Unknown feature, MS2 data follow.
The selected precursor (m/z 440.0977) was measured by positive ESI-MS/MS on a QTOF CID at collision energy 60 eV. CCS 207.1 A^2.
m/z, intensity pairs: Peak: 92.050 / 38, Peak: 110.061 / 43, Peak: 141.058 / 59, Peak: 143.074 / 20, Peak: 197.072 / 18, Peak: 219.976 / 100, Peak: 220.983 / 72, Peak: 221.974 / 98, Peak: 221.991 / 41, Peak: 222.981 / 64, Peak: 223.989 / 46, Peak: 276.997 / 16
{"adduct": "[M+H]+", "formula": "C22H22BrN3O2", "smiles": "Cc1ccc(OC2CCN(C(=O)c3cc(C)nc4ccc(Br)cc34)CC2)nc1"}
